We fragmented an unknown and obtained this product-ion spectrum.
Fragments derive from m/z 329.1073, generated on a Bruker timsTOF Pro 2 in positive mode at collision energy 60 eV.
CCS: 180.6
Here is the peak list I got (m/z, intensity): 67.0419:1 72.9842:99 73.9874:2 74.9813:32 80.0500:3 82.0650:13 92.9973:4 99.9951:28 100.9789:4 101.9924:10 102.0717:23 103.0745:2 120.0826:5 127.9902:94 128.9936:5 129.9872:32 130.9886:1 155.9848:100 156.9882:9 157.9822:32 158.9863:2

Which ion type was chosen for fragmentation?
[M+H]+
What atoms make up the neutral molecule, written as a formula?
C15H18ClFN2O3
Groups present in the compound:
amide, alcohol, pyridine, pyrrolidine, aryl chloride
Translate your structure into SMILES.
O=C(c1cnc(OCC2CC2)c(Cl)c1)N1CC(F)CC1CO
